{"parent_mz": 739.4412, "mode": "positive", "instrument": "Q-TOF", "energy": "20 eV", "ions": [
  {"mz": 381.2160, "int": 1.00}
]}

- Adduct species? [2M+Na]+
- Which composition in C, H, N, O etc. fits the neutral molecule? C21H30N2O3
- What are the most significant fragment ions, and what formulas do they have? 381.2160 C21H30N2NaO3+
